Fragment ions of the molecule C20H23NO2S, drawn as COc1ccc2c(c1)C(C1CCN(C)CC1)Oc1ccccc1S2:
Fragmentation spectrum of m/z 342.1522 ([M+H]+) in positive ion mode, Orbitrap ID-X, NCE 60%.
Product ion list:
<peaks>
{96.0805, 100}
{44.0493, 79}
{70.0648, 19}
{159.0805, 17}
{42.0337, 7}
{177.0371, 6}
{94.0649, 6}
{173.0964, 5}
{144.0569, 5}
{143.0855, 5}
{98.0962, 4}
{58.0649, 4}
{158.0727, 4}
{243.0479, 4}
{68.0492, 4}
{107.0490, 4}
</peaks>
